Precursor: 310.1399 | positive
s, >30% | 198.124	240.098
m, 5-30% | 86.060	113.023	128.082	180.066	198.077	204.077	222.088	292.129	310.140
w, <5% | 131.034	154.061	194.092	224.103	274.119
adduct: [M+H]+
candidate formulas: C14H19N3O5 (+0.5 ppm), C15H15N7O (-3.8 ppm), C17H18F3NO (-4.6 ppm), C12H24NO6P (-4.9 ppm); 16 CHNOPSFCl formulas within 5 ppm
formula: C14H19N3O5
fragments: 292.129 C14H18N3O4+; 240.098 C10H14N3O4+; 198.124 C9H16N3O2+
neutral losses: H2O (water) to 292.129
smiles: CC(C)c1nc(C2CN(C(=O)C3(C(=O)O)CC3)CCO2)no1
instrument: Orbitrap ID-X
collision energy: 20% (normalized)
